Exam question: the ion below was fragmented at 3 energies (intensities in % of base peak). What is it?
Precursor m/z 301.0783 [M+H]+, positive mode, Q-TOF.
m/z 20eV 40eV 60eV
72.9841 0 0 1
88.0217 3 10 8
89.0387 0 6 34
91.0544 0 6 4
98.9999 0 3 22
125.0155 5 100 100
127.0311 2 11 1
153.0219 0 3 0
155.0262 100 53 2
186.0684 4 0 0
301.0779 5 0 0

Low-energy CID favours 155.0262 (C8H8ClO+), whereas high-energy CID favours 125.0155 (C7H6Cl+).
1. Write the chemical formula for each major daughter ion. 155.0262 C8H8ClO+, 127.0311 C7H8Cl+, 125.0155 C7H6Cl+, 98.9999 C5H4Cl+, 89.0387 C7H5+, 88.0217 C3H6NS+
2. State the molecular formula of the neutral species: C13H17ClN2O2S
3. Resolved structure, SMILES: COc1ccc(Cl)cc1CN(C)C(=O)C1CSCN1
